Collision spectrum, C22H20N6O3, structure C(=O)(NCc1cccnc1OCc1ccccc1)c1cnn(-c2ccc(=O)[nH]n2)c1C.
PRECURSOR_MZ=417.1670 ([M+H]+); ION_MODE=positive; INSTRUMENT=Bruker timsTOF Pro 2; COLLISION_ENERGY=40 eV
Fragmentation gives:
80.0496|5 <C5H6N+>,91.0545|100 <C7H7+>,108.0447|40 <C6H6NO+>,186.0923|2 <C12H12NO+>,203.0567|33 <C9H7N4O2+>,267.1242|25,293.1038|3,310.1300|4
Ion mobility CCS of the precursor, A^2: 203.5
